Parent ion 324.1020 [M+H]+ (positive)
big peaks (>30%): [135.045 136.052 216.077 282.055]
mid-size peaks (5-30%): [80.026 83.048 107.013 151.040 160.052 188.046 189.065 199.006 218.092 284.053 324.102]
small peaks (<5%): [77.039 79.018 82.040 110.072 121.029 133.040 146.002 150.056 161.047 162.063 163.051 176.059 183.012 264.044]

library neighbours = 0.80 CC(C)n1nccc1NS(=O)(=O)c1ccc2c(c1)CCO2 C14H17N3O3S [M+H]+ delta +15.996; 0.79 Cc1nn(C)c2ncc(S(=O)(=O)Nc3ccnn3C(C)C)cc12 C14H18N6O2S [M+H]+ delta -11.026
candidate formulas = C10H20ClF2NO6 (0.0 ppm), C14H17N3O4S (+2.3 ppm), C12H14FN7OS (-5.4 ppm); 65 CHNOPSFCl formulas within 10 ppm
formula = C14H17N3O4S
groups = sulfonamide, benzene ring, pyrazole
smiles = O1CCOc2ccc(S(=O)(=O)Nc3ccnn3C(C)C)cc21
name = N-[1-(propan-2-yl)-1H-pyrazol-5-yl]-2,3-dihydro-1,4-benzodioxine-6-sulfonamide
instrument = Bruker timsTOF Pro 2
collision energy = 20/40/60 eV combined
ccs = 173.8
